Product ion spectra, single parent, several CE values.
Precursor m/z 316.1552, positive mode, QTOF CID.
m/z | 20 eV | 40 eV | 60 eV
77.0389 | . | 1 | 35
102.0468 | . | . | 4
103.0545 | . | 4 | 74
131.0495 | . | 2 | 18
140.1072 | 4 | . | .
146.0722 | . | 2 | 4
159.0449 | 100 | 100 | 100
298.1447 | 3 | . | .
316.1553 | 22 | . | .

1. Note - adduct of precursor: [M+H]+
2. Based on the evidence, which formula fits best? C18H21NO4
3. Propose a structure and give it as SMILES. Cc1oc2ccccc2c1C(=O)NC1CC(O)C12CCOCC2
